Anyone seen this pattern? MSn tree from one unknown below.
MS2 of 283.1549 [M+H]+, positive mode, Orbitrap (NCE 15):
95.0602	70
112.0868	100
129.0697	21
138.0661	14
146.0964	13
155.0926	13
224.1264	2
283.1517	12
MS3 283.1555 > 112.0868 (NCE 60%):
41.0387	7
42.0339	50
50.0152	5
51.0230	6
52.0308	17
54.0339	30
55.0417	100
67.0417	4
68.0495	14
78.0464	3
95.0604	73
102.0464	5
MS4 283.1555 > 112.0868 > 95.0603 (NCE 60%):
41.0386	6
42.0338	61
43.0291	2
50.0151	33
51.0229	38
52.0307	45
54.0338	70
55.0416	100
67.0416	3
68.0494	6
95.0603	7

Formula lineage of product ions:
C16H19N4O+ -(C11H9NO)-> C5H10N3+ -(H3N)-> C5H7N2+
formula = C16H18N4O
smiles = Cn1ccc(CNC(=O)N2C3CCC2c2ccccc23)n1
